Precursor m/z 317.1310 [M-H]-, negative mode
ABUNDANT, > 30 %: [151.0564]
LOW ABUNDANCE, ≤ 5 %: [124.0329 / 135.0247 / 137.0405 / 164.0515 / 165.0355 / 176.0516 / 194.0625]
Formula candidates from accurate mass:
C17H19FN2O3 (+1.0 ppm), C10H25ClFN4O2P (-1.5 ppm), C20H18N2O2 (+4.6 ppm), C11H21F3N2O5 (-6.2 ppm); 45 CHNOPSFCl formulas within 10 ppm
State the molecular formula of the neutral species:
C17H19FN2O3
Determine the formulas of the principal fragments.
164.0515 C9H7FNO-, 151.0564 C9H8FO-, 137.0405 C8H6FO-
Ring/double-bond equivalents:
9
Elucidated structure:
C1Oc2ccc(F)cc2CC1C(=O)NCc1c(CC)noc1C
Instrument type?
Bruker timsTOF Pro 2
Which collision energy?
40 eV
CCS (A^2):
177.2
